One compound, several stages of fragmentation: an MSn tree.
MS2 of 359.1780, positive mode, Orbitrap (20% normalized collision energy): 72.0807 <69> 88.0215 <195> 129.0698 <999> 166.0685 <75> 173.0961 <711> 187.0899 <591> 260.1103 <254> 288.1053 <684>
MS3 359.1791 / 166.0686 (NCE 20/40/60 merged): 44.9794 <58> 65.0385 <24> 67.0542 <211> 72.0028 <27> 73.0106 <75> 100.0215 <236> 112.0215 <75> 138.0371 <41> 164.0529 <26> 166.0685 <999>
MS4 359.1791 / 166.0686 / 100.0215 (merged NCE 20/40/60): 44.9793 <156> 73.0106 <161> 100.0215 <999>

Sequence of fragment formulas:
C20H27N2O2S+, minus C11H15NO2 gives C9H12NS+, minus C5H6 gives C4H6NS+
Q: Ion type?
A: [M+H]+
Q: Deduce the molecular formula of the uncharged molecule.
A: C20H26N2O2S
Q: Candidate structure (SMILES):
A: O=C(C1CSCN1C(=O)CC1CCc2ccccc2C1)N1CCCC1
